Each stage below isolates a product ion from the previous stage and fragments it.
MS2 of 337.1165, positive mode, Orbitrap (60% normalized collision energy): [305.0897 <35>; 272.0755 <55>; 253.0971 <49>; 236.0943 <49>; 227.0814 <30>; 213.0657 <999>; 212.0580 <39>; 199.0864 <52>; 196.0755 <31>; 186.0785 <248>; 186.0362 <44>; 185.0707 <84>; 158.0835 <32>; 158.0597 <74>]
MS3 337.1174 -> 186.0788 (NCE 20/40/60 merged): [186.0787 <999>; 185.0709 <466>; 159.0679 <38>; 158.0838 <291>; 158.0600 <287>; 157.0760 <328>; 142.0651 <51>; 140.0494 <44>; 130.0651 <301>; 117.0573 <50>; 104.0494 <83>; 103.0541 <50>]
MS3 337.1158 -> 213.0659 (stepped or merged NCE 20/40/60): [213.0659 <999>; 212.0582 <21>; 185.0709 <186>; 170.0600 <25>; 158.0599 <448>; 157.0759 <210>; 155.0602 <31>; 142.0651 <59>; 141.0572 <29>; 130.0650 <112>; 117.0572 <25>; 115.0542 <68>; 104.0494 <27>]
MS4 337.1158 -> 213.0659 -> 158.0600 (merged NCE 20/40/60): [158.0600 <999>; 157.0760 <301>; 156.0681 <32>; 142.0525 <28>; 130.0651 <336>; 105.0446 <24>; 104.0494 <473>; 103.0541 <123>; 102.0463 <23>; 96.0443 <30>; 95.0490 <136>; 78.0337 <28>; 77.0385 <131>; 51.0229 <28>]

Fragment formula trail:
C17H16F3N2O2+ -(C6H6F3O)-> C11H10N2O+
C17H16F3N2O2+ -(C5H7F3)-> C12H9N2O2+ -(C2HNO)-> C10H8NO+
Q: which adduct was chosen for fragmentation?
[M+H]+
Based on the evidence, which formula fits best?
C17H15F3N2O2
Annotation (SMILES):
COc1ccc(-c2cccnc2)cc1NC(=O)C1(C(F)(F)F)CC1
